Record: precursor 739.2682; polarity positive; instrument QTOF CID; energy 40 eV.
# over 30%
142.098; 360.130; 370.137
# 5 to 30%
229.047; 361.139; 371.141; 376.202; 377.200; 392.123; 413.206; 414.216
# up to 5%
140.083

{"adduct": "[2M+H]+", "neutral_mass": "369.1300", "formula": "C17H18F3N3O3", "smiles": "O=C(C1CC1c1ccc(OC(F)(F)F)cc1)N1CCN2C(=O)NCC2C1"}
